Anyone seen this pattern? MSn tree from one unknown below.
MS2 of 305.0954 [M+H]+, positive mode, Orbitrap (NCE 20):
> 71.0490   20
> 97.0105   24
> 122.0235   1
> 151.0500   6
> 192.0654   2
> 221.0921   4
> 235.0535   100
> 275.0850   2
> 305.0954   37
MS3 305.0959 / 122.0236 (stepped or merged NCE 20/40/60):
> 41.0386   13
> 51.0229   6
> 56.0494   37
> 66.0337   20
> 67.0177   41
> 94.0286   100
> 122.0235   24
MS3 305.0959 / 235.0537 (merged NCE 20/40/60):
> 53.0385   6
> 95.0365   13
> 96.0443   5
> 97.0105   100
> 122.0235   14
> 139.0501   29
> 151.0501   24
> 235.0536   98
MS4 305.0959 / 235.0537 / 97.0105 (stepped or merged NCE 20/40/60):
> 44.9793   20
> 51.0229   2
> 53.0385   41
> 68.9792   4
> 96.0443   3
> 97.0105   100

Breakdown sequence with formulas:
C15H17N2O3S+, minus C9H13NOS gives C6H4NO2+
C15H17N2O3S+, minus C4H6O gives C11H11N2O2S+, minus C6H6N2O2 gives C5H5S+
Which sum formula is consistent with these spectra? C15H16N2O3S. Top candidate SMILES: O=C(NCc1cccs1)c1ccnc(OC2CCOC2)c1.
